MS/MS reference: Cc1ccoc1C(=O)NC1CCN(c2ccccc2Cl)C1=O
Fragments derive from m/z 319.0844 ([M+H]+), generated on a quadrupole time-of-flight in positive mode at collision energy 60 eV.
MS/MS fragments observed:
[77.039,12] (C6H5+)
[81.033,6] (C5H5O+)
[104.049,3] (C7H6N+)
[105.058,3] (C7H7N+)
[108.045,3] (C6H6NO+)
[109.029,100] (C6H5O2+)
[111.001,11] (C6H4Cl+)
[117.057,2] (C8H7N+)
[130.066,18] (C9H8N+)
[138.011,11] (C7H5ClN+)
[140.027,24] (C7H7ClN+)
Ion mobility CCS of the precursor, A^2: 170.7
